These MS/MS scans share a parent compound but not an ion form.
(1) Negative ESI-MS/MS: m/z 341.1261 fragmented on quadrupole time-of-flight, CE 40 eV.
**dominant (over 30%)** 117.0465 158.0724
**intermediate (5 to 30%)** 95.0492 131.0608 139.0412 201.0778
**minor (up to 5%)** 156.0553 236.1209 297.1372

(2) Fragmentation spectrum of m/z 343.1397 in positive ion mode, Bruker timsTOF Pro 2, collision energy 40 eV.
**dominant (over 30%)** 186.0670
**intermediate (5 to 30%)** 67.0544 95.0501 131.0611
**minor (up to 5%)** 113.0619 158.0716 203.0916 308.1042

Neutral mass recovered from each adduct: 342.1334 from 341.1261 as [M-H]-; 342.1324 from 343.1397 as [M+H]+.
1. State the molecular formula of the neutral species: C17H18N4O4
2. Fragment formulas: from the [M-H]- precursor, 201.0778 C10H9N4O-, 158.0724 C9H8N3-, 139.0412 C7H7O3-, 95.0492 C6H7O-
3. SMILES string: c1ccc(-n2ccc(C(N)=O)n2)c(NC(=O)C2CCC(C(=O)O)C2)c1
